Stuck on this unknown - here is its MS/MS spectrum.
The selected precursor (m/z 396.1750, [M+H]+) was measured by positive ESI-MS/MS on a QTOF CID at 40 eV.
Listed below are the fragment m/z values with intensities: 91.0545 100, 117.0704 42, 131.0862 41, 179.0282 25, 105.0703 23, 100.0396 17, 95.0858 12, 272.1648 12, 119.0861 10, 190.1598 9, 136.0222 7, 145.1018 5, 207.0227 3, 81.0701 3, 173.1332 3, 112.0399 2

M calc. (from [M+H]+): 396.1750 - 1.0073 = 395.1677 Da
Taking C22H25N3O2S from the 98 candidates at 10 ppm (+2.5 ppm error, RDBE 12).
Main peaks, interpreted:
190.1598 C13H20N+, loss of C9H6N2O2S
179.0282 C8H7N2OS+, loss of C14H19NO
145.1018 C11H13+, loss of C11H13N3O2S
131.0862 C10H11+, loss of C12H15N3O2S
119.0861 C9H11+, loss of C13H15N3O2S
117.0704 C9H9+, loss of C13H17N3O2S
105.0703 C8H9+, loss of C14H17N3O2S
95.0858 C7H11+, loss of C15H15N3O2S
91.0545 C7H7+, loss of C15H19N3O2S; benzyl/tropylium
The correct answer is 1-[2-(1-phenylpropyl)pyrrolidin-1-yl]-3-[3-(thiophen-2-yl)-1,2,4-oxadiazol-5-yl]propan-1-one, C22H25N3O2S, SMILES CCC(c1ccccc1)C1CCCN1C(=O)CCc1nc(-c2cccs2)no1.
